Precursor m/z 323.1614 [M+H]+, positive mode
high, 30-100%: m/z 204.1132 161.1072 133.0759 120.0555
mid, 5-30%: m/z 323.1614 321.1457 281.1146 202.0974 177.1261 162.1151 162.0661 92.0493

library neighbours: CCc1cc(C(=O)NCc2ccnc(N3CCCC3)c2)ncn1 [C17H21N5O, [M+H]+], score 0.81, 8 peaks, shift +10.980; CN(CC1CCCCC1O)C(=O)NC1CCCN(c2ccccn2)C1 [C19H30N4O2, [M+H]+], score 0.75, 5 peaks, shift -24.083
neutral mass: 322.1542
formula: C17H18N6O
groups: amide, pyridine, pyrrolidine, imidazole
smiles: N(Cc1ccnc(N2CCCC2)c1)C(=O)c1ccc2nccn2n1
instrument: Orbitrap ID-X
collision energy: NCE 60%
